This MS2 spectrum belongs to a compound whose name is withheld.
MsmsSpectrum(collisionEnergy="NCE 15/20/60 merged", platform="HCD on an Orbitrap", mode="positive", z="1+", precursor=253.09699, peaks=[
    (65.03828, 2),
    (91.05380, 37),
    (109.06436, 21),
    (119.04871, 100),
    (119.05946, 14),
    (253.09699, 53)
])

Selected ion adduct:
[M+H]+
Which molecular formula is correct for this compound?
C15H12N2O2
What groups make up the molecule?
amide, benzene ring
Proper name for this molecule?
BAMB-4
Structure, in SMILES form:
Cc1ccc(C(=O)Nc2noc3ccccc23)cc1
